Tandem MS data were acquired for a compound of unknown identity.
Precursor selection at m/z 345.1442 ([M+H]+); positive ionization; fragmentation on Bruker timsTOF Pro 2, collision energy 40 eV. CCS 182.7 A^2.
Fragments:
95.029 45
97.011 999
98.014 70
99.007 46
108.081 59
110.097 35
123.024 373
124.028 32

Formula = C19H21FN2OS
Smiles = O=C(c1ccc(F)cc1)N(Cc1ccsc1)C1CC12CCNCC2
Name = N-{6-azaspiro[2.5]octan-1-yl}-4-fluoro-N-[(thiophen-3-yl)methyl]benzamide
